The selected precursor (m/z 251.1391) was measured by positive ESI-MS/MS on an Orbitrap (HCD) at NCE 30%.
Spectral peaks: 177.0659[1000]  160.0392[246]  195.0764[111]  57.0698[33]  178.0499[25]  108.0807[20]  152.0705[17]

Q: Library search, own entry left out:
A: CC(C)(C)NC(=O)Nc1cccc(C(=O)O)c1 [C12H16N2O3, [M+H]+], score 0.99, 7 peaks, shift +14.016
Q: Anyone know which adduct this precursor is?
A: [M+H]+
Q: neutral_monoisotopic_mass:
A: 250.1317
Q: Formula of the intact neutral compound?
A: C13H18N2O3
Q: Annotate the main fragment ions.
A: 195.0764 C9H11N2O3+, 177.0659 C9H9N2O2+, 160.0392 C9H6NO2+, 57.0698 C4H9+
Q: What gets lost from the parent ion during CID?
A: C4H8 (butene) to 195.0764
Q: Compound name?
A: 3-[(tert-butylcarbamoyl)amino]-4-methylbenzoic acid
Q: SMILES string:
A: Cc1ccc(C(=O)O)cc1NC(=O)NC(C)(C)C
